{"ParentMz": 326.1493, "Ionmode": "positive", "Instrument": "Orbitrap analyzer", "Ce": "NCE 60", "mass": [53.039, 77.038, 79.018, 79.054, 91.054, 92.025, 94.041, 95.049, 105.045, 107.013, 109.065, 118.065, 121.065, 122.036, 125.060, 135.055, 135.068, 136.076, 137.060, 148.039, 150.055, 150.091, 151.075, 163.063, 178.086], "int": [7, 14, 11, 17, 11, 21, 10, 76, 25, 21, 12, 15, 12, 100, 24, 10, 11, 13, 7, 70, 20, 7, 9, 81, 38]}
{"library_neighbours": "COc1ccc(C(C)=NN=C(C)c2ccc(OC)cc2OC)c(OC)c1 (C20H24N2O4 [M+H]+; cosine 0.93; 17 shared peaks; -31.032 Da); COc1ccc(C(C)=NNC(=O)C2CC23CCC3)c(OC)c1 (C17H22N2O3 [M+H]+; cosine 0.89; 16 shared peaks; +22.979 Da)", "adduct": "[M+H]+", "candidate_formulas": "C15H23ClF3NO (0.0 ppm), C16H21F2N3S (-1.2 ppm), C18H19N3O3 (-1.9 ppm), C13H19F4N3O2 (+2.1 ppm), C11H25ClN5O2P (-4.4 ppm); 21 CHNOPSFCl formulas within 5 ppm", "formula": "C18H19N3O3", "fragments": "163.063 C9H9NO2+, 122.036 C7H6O2+, 95.049 C6H7O+", "smiles": "c1(OC)cc(OC)ccc1C(C)=Nn1c(C)cc(C)c(C#N)c1=O"}
